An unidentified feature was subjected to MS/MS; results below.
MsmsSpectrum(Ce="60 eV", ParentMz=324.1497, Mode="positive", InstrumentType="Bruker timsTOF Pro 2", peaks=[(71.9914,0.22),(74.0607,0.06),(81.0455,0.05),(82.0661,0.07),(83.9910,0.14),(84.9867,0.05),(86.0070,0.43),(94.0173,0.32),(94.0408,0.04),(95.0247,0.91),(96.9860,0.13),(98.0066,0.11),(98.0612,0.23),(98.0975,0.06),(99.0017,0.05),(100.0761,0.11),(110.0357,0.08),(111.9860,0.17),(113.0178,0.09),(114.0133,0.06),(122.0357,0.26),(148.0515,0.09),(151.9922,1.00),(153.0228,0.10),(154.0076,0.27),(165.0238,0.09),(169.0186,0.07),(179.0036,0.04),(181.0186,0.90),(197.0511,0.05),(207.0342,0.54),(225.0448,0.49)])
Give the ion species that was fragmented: [M+H]+. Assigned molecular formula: C14H21N5O2S. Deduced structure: CC(C)CN1CCOC(CNc2nnc(-c3ccon3)s2)C1.
